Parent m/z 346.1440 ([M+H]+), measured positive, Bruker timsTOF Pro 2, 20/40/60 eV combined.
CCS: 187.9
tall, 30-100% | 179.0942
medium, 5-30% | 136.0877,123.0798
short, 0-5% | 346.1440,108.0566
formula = C17H20ClN5O
smiles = O=C(NCCc1nnc2n1CCC2)N1CCc2ccc(Cl)cc2C1
